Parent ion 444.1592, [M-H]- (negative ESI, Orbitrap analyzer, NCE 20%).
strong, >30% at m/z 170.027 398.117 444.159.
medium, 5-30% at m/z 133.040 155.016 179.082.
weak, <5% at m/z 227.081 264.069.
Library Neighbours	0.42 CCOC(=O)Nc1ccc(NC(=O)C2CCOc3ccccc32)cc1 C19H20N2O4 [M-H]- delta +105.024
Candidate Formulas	C14H28F5N3O5S (-1.1 ppm), C22H27N3O5S (-1.5 ppm), C22H24FN3O6 (+3.5 ppm), C14H28FN5O8S (+5.0 ppm); 96 CHNOPSFCl formulas within 5 ppm
Formula	C22H27N3O5S
Neutral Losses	C2H6O (ethanol) to 398.117
Rdbe	11
Smiles	CCOC(=O)Nc1ccc(NC(=O)C2CCN(S(=O)(=O)c3ccc(C)cc3)CC2)cc1
